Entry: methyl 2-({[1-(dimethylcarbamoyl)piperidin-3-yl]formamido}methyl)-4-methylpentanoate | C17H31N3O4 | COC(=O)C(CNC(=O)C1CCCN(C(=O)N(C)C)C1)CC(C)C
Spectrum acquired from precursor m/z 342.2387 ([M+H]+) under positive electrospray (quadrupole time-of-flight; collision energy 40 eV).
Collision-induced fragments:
93.070 : 762 C7H9+
111.081 : 850 C7H11O+
112.077 : 473 C6H10NO+
139.087 : 516 C7H11N2O+
155.082 : 1000 C7H11N2O2+
167.083 : 562 C8H11N2O2+
183.114 : 548 C9H15N2O2+
237.161 : 621 C13H21N2O2+
Ion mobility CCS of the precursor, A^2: 186.4
